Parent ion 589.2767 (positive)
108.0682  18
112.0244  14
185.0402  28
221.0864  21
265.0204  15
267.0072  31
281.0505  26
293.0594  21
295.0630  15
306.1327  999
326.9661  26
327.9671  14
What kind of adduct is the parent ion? [2M+Na]+
Formula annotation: C15H17N5O
Which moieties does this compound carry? amide, nitrile, pyridine, piperidine, imidazole
Canonical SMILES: N#Cc1c(N2CCCC(CC(N)=O)C2)nc2ccccn12
Instrument: Bruker timsTOF Pro 2
Energy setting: 60 eV
Collision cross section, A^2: 230.1
